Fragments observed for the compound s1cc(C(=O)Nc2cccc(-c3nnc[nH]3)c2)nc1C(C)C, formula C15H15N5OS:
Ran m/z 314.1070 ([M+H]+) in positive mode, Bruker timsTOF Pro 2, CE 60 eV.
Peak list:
- >30%: 83.991	154.034	126.038
- 5-30%: 84.975	90.035	117.045	187.062	82.066
- <5%: 145.041	136.022	99.027	109.011	111.986	144.056	93.057	160.051
Ion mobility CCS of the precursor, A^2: 183.7
